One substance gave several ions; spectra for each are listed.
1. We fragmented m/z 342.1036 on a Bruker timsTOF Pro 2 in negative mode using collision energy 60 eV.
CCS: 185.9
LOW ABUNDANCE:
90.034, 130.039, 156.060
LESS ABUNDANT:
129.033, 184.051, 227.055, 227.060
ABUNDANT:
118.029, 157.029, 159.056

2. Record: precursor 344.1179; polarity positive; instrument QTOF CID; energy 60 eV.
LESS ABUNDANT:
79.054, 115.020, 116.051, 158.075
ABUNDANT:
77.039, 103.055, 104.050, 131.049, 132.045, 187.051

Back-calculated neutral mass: 343.1109 from 342.1036 as [M-H]-; 343.1106 from 344.1179 as [M+H]+.
Formula	C16H17N5O2S
Fragments	from the [M-H]- precursor, 184.051 C10H6N3O-, 159.056 C9H7N2O-
Smiles	CC(C)Cc1nnc(NC(=O)c2cc(-c3ccccc3O)n[nH]2)s1
Name	3-(2-hydroxyphenyl)-N-[5-(2-methylpropyl)-1,3,4-thiadiazol-2-yl]-1H-pyrazole-5-carboxamide
